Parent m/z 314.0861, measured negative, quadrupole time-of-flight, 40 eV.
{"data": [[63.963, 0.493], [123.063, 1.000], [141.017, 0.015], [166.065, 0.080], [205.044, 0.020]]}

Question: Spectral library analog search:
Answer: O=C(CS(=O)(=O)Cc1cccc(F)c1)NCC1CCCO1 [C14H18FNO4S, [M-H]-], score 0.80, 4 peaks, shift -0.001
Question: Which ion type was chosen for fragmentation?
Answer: [M-H]-
Question: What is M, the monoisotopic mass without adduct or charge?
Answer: 315.0941
Question: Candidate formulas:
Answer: C14H18FNO4S (-2.2 ppm), C8H18ClN5O6 (-3.8 ppm), C9H22ClN5OS2 (-6.5 ppm); 49 CHNOPSFCl formulas within 10 ppm
Question: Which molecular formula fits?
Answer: C14H18FNO4S
Question: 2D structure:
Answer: c1(CS(=O)(=O)CC(=O)NCC2CCCO2)ccc(F)cc1
